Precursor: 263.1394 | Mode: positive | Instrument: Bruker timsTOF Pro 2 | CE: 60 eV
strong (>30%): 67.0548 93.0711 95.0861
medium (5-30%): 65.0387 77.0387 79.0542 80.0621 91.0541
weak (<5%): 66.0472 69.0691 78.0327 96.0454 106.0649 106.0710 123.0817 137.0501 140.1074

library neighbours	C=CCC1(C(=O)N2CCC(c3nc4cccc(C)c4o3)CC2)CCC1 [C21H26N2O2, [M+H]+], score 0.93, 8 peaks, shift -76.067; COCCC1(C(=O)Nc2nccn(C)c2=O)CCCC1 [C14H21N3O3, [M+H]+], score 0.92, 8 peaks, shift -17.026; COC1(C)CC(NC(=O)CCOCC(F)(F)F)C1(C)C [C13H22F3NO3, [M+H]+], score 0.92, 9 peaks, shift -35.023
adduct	[M+H-CH3OH]+
candidate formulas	C15H22N2O4 (+1.3 ppm), C13H27FN2S2 (-5.5 ppm), C15H25ClF2O (+7.3 ppm); 21 CHNOPSFCl formulas within 10 ppm
formula	C15H22N2O4
fragments	95.0861 C7H11+; 93.0711 C7H9+; 91.0541 C7H7+; 77.0387 C6H5+; 67.0548 C5H7+
smiles	COC(=O)C1CCCCCC1NC(=O)Cc1cc(C)on1
